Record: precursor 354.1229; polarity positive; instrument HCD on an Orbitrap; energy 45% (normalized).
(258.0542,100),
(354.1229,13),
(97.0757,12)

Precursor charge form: [M+H]+
Possible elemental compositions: C17H16ClN7 (+0.1 ppm), C15H12FN9O (+2.1 ppm), C14H17ClFN7O (-3.1 ppm), C11H20FN5O5S (-3.7 ppm); 40 CHNOPSFCl formulas within 5 ppm
Anyone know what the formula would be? C17H16ClN7
Parent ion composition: C17H17ClN7+
List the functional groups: aniline nitrogen; benzene ring; imidazole; pyrazole; pyrimidine; aryl chloride
Predicted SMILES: Cc1cc(C)n(-c2nc(Nc3ccc(Cl)cc3)c3ncn(C)c3n2)n1
